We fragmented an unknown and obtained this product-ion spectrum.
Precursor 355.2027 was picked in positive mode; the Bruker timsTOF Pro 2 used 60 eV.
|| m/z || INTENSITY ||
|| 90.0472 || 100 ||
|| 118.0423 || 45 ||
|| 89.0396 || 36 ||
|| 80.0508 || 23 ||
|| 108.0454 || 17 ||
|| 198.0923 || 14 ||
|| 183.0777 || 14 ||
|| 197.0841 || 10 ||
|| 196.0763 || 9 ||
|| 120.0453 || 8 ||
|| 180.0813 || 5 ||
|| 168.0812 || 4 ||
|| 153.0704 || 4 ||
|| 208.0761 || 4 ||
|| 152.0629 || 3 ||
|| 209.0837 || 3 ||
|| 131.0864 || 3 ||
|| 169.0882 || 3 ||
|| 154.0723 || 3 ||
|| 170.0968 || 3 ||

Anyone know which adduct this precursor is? [M+H]+
What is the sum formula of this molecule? C21H26N2O3
Structure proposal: CCCOc1ccccc1NC(=O)c1ccc(CN2CCOCC2)cc1
